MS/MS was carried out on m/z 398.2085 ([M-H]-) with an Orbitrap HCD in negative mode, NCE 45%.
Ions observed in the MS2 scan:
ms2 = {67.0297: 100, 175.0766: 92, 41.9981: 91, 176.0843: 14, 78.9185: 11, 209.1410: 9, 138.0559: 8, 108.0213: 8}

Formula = C22H29N3O4
Diagnostic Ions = 41.9981 = cyanate
Smiles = COc1ccc(C2(C(=O)NC3CC(Cn4ccnc4)CC3O)CCOCC2)cc1
